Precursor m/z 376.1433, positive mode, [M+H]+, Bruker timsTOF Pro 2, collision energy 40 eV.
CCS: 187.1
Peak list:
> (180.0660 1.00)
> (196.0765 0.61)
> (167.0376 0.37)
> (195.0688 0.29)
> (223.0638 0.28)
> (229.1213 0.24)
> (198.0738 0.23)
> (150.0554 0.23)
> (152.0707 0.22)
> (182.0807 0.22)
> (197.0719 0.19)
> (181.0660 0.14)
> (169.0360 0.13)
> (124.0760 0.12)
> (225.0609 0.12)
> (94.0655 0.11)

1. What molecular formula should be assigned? C19H22ClN3O3
2. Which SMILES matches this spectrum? o1cc(C(=O)N2CCCN(C)c3ccc(Cl)cc32)nc1C1CCOCC1
3. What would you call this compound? 7-chloro-1-methyl-5-[2-(oxan-4-yl)-1,3-oxazole-4-carbonyl]-2,3,4,5-tetrahydro-1H-1,5-benzodiazepine
